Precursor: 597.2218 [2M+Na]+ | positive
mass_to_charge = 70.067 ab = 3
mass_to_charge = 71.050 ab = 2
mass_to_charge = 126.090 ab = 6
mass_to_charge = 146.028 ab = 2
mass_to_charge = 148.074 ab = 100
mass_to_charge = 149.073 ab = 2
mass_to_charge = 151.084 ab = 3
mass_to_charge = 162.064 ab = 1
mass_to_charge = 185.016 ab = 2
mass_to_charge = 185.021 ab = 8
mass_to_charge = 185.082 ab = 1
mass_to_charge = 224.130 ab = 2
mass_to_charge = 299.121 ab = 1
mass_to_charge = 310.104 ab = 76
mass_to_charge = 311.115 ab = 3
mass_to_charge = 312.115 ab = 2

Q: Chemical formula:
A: C16H17NO4
Q: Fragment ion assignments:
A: 310.104 C16H17NNaO4+, 148.074 C7H11NNaO+, 126.090 C5H13NNaO+
Q: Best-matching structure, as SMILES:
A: CC(CN(C(=O)c1coc2ccccc12)C1CC1)C(=O)O
Q: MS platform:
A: Bruker timsTOF Pro 2
Q: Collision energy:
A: 60 eV
Q: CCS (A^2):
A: 227.8
